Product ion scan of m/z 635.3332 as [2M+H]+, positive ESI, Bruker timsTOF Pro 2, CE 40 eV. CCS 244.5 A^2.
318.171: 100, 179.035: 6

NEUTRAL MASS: 317.1627
FORMULA: C18H23NO4
FRAGMENTS: 318.171 C18H24NO4+, 179.035 C9H7O4+
SMILES: CC=CCC1CCCN(C(=O)c2cccc(OCC(=O)O)c2)C1
